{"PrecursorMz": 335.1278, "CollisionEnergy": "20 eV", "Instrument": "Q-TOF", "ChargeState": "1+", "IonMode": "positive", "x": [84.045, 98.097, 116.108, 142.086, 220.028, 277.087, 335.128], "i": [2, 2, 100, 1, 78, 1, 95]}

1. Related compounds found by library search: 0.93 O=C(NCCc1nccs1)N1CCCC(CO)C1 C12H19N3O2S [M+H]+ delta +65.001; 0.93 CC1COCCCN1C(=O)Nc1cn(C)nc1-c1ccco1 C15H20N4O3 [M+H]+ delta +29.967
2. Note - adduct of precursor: [M+H]+
3. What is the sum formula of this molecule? C16H19ClN4O2
4. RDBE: 9
5. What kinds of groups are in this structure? urea; benzene ring; pyrazole; aryl chloride
6. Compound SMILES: c1(-n2ccc(NC(=O)N3CCCOCC3C)n2)ccccc1Cl
